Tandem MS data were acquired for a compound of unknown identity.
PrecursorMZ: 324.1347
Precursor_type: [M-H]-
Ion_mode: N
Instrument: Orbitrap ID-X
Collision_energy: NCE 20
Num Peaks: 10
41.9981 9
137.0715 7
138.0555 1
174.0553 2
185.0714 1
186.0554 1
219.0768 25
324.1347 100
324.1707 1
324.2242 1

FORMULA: C18H19N3O3
SMILES: O=C(Nc1onc2c1CCCC2)C1CC(=O)N(c2ccccc2)C1
